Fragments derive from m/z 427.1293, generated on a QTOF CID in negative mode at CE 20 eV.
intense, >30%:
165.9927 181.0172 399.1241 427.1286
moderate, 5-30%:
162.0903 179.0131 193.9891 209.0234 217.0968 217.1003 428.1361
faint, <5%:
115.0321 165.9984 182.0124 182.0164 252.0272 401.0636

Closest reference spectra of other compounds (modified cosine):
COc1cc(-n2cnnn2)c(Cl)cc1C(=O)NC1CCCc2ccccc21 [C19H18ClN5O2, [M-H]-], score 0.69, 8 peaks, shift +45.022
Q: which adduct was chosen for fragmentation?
[M-H]-
Neutral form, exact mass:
428.1364
Formulas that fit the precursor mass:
C20H21ClN6O3 (+0.5 ppm), C18H30Cl2O7 (-0.7 ppm), C12H25ClN8O5S (+2.0 ppm), C18H17FN8O4 (+2.1 ppm); 233 CHNOPSFCl formulas within 10 ppm
What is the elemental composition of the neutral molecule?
C20H21ClN6O3
Present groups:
amide, methoxy, benzene ring, aryl chloride
Identify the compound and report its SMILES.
COc1cc(-n2cnnn2)c(Cl)cc1C(=O)NCc1ccc(NC(=O)C(C)C)cc1
Which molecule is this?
5-chloro-2-methoxy-N-{[4-(2-methylpropanamido)phenyl]methyl}-4-(1H-1,2,3,4-tetrazol-1-yl)benzamide
